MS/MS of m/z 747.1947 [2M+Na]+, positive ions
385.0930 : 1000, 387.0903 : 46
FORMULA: C18H19ClN2O4
INSTRUMENT: Bruker timsTOF Pro 2
COLLISION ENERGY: 60 eV
CCS: 261.9
